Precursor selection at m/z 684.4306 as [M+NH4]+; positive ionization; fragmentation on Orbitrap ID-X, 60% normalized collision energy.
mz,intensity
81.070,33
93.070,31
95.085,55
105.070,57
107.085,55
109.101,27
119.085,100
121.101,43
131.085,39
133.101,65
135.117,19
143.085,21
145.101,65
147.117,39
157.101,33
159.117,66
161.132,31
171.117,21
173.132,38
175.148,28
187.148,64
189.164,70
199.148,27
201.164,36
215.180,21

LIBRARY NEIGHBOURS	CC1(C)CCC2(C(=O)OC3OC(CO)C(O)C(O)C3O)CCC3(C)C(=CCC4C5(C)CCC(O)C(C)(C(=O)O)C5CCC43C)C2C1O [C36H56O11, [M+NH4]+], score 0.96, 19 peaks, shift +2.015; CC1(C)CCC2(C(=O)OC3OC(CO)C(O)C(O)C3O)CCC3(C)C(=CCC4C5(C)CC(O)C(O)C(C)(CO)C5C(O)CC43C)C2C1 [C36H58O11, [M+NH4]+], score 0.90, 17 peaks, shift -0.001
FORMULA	C36H58O11
PRECURSOR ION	C36H62NO11+
FRAGMENTS	189.164 C14H21+; 159.117 C12H15+; 145.101 C11H13+; 133.101 C10H13+; 119.085 C9H11+
CLASS	Lipids and lipid-like molecules > Prenol lipids > Terpene glycosides
NP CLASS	Terpenoids / Triterpenoids
SMILES	C1CC(C)(C)CC2C3=CCC4C5(C)CC(O)C(OC6OC(CO)C(O)C(O)C6O)C(C)(CO)C5C(O)CC4(C)C3(C)CCC12C(=O)O
NAME	3-(Hexopyranosyloxy)-2,6,23-trihydroxyolean-12-en-28-oic acid
